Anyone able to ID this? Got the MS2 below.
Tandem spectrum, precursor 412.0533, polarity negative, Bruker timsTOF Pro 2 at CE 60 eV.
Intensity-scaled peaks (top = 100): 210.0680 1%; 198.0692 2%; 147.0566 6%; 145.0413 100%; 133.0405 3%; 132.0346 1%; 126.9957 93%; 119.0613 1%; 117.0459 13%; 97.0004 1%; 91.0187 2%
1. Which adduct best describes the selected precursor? [M-H]-
2. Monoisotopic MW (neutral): 413.0601
3. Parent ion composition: C20H15ClN3O3S-
4. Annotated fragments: 147.0566 C8H7N2O-; 145.0413 C8H5N2O-; 133.0405 C7H5N2O-; 126.9957 C6H4ClO-; 117.0459 C7H5N2-
5. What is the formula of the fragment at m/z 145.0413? C8H5N2O-
6. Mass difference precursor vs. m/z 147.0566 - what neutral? C12H8ClNO2S
7. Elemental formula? C20H16ClN3O3S
8. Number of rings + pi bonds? 14
9. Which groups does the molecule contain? amide, lactam, benzene ring, thiazole, aryl chloride
10. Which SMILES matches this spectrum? Cc1nc(COc2ccc(Cl)cc2)sc1C(=O)N1CC(=O)Nc2ccccc21
